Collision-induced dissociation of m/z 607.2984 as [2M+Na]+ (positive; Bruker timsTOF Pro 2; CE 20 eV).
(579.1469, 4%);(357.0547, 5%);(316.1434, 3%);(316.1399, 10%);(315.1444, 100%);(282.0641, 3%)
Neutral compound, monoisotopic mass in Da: 292.1535
Anyone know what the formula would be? C14H20N4O3
